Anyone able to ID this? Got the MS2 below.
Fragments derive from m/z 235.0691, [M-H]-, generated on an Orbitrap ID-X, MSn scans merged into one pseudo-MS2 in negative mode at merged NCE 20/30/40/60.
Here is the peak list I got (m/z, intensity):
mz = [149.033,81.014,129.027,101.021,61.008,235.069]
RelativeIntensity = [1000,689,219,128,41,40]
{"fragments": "149.033 C5H4F3N2-, 129.027 C5H3F2N2-", "formula": "C9H11F3N2O2", "groups": "carboxylic acid; pyrazole; trifluoromethyl", "smiles": "Cc1cc(C(F)(F)F)nn1CC(C)C(=O)O"}
